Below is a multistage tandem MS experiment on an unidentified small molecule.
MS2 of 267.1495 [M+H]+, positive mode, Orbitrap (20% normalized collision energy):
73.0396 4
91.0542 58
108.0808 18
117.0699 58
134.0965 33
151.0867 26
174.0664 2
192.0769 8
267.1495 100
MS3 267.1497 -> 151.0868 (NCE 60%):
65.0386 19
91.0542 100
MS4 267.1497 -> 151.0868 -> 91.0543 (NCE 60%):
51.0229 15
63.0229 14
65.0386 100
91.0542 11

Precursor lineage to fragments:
C17H19N2O+ -(C9H8)-> C8H11N2O+ -(CH4N2O)-> C7H7+
Which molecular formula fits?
C17H18N2O
Top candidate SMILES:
O=C(NCc1ccccc1)NC1Cc2ccccc2C1
